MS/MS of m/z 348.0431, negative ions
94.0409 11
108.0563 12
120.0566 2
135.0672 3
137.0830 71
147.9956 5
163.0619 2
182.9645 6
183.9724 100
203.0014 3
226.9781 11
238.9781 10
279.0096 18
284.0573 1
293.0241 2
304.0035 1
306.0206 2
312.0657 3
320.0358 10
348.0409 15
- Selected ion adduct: [M-H]-
- Neutral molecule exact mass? 349.0497
- Which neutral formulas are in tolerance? C15H9F2N3O5 (-1.9 ppm), C15H13Cl2N5O (+1.9 ppm), C16H13F2N3S2 (-4.4 ppm), C10H13Cl2F4N5 (+5.6 ppm); 109 CHNOPSFCl formulas within 10 ppm
- Formula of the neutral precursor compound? C15H13Cl2N5O
- What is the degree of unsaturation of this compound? 11
- What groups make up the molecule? amide, benzene ring, indole, pyrrolidine, aryl chloride
- Any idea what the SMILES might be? O=C(c1[nH]c2ccc(Cl)cc2c1Cl)N1CCC(c2nnc[nH]2)C1
- What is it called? 3,5-dichloro-2-[3-(4H-1,2,4-triazol-3-yl)pyrrolidine-1-carbonyl]-1H-indole
- Instrument: Bruker timsTOF Pro 2
- Collision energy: 40 eV
- Collision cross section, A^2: 175.4
